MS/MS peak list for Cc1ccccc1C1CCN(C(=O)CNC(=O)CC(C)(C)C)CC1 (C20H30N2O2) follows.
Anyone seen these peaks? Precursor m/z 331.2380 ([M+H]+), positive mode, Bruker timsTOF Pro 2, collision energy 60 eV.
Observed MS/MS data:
strong (>30%): 176.1439 [C12H18N+] 84.0816 [C5H10N+]
medium (5-30%): 105.0704 [C8H9+] 117.0703 [C9H9+] 131.0858 [C10H11+] 99.0812 [C6H11O+] 115.0543 [C9H7+] 119.0857 [C9H11+]
weak (<5%): 91.0555 [C7H7+] 144.0936 [C11H12+] 67.0544 [C5H7+] 159.1174 [C12H15+]
